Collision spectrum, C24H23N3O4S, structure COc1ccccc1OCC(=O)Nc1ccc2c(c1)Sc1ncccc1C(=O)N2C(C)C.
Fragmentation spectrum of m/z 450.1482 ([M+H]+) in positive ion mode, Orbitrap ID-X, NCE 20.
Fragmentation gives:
50.0176;20 | 125.0590;25 | 137.0590;34 | 256.0533;55 | 284.0484;44 |
286.1005;29 | 298.1005;122 | 326.0955;42 | 417.1675;50 | 450.1471;1000
